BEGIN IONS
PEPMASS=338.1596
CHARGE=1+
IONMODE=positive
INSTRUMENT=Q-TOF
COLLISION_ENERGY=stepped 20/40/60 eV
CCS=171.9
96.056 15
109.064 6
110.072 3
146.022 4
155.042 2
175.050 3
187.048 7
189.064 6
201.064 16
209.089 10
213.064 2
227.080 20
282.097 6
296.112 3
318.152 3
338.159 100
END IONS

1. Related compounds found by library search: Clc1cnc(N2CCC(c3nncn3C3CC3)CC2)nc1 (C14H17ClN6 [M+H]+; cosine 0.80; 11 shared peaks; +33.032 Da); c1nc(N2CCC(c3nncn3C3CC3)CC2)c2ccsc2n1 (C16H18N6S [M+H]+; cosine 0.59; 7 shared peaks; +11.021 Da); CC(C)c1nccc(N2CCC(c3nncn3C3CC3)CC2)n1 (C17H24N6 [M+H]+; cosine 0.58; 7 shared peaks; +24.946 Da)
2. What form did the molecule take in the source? [M+H]+
3. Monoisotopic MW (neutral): 337.1514
4. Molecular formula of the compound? C16H18F3N5
5. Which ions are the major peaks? 227.080 C11H10F3N2+, 209.089 C11H11F2N2+, 201.064 C9H8F3N2+, 187.048 C8H6F3N2+, 96.056 C4H6N3+
6. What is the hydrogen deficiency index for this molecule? 9
7. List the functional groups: pyridine, piperidine, trifluoromethyl
8. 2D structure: FC(F)(F)c1cccc(N2CCC(c3nncn3C3CC3)CC2)n1
